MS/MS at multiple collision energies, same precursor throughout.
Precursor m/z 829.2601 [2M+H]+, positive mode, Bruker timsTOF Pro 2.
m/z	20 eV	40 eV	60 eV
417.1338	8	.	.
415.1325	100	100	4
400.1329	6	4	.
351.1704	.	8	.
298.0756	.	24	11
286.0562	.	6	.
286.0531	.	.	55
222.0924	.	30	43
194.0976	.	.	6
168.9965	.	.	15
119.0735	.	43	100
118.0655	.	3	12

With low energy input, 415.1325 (C21H23N2O5S+) is the prominent product ion; with high energy input, 119.0735 (C8H9N+) is.
1. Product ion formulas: 415.1325 C21H23N2O5S+; 298.0756 C13H16NO5S+; 286.0531 C15H12NO3S+; 168.9965 C7H5O3S+; 119.0735 C8H9N+; 118.0655 C8H8N+
2. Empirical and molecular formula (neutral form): C21H22N2O5S
3. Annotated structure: C1Cc2ccccc2N1S(=O)(=O)c1cccc(C(=O)OCC(=O)N2CCCC2)c1
